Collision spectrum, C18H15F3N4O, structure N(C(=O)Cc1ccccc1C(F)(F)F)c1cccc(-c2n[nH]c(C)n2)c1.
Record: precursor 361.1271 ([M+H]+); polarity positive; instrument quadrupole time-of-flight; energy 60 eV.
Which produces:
| m/z | rel. int. |
|---|---|
| 89.039 | 20 |
| 90.034 | 34 |
| 109.045 | 91 |
| 117.046 | 23 |
| 137.040 | 19 |
| 139.036 | 39 |
| 147.080 | 31 |
| 158.072 | 44 |
| 159.042 | 100 |
| 190.067 | 29 |
| 203.074 | 25 |
| 205.076 | 30 |
| 217.085 | 28 |
| 218.095 | 28 |
| 232.086 | 22 |
| 238.103 | 20 |
